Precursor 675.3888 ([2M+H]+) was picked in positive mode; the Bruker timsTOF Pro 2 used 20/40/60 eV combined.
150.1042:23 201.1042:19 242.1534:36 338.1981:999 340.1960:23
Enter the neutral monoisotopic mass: 337.1903
Determine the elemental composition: C19H23N5O
Q: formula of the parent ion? C38H47N10O2+
List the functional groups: aniline nitrogen; benzene ring
Known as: N-[(3-methyl-1,2-oxazol-5-yl)methyl]-4-({5H,6H,7H,8H,9H-[1,2,4]triazolo[4,3-a]azepin-3-yl}methyl)aniline
Structure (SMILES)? Cc1cc(CNc2ccc(Cc3nnc4n3CCCCC4)cc2)on1
